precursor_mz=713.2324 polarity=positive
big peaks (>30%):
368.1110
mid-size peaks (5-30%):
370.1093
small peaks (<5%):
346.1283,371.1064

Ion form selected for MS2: [2M+Na]+. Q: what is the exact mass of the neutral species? 345.1210. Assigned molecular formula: C16H21F2NO3S. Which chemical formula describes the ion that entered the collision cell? C32H42F4N2NaO6S2+. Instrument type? Bruker timsTOF Pro 2. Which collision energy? 40 eV. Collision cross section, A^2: 253.8.
